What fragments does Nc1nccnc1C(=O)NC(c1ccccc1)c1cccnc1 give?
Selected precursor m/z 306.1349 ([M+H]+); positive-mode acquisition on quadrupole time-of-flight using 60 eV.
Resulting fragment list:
115.0549=0.073 | 139.0546=0.035 | 140.0609=0.057 | 141.0699=0.084 | 166.0655=0.091 | 167.0733=1.000
169.0876=0.060
Ion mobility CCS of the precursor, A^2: 240.6
